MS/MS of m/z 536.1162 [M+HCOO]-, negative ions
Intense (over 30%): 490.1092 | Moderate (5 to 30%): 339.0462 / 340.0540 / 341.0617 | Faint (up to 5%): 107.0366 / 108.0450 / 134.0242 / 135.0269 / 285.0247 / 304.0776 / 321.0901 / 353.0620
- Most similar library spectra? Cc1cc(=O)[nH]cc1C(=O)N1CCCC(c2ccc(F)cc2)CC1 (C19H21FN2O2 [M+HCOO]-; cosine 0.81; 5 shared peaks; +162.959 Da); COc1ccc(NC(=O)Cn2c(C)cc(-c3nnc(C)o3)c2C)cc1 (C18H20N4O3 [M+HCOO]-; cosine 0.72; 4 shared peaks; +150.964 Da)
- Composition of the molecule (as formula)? C25H22ClN5O2S
- Proposed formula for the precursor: C26H23ClN5O4S-
- Chemotaxonomic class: Organoheterocyclic compounds > Thienodiazepines
- Tentative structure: c12sc(C)c(C)c1C(c1ccc(Cl)cc1)=NC(CC(=O)Nc1ccc(O)cc1)c1nnc(C)n1-2
- Library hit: birabresib
- Instrument: Orbitrap ID-X
- Energy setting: merged NCE 15/20/60
